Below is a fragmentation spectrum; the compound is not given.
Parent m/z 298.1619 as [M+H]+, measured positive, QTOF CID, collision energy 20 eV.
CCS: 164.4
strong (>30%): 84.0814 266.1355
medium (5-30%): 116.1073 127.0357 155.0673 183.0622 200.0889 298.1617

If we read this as [M+H]+, the neutral should be 298.1619 - 1.0073 = 297.1546 Da.
10 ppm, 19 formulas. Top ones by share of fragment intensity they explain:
C11H27N3O2S2 +0.5 ppm, 100%
C16H21F2NO2 +2.0 ppm, 100%
C10H23N3O7 +3.4 ppm, 93%
C13H28ClNO2S +5.7 ppm, 76%
C19H20FNO +5.8 ppm, 76%
Equally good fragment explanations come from C16H21F2NO2 and C11H27N3O2S2. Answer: C16H21F2NO2, with +2.0 ppm error and RDBE 6.
Fragment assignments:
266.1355 C15H18F2NO+, loss of methanol (CH4O)
200.0889 C10H12F2NO+, loss of C6H10O
183.0622 C10H9F2O+, loss of C6H13NO
155.0673 C9H9F2+, loss of C7H13NO2
127.0357 C7H5F2+, loss of C9H17NO2
116.1073 C6H14NO+, loss of C10H8F2O
84.0814 C5H10N+, loss of C11H12F2O2
Structural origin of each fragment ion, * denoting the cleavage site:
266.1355 *CC1CCC1NC(=O)CCCc1cc(F)ccc1F
200.0889 *NC(=O)CCCc1cc(F)ccc1F
183.0622 *C(=O)CCCc1cc(F)ccc1F
155.0673 *CCCc1cc(F)ccc1F
Our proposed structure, COCC1CCC1NC(=O)CCCc1cc(F)ccc1F, matches the formula C16H21F2NO2.
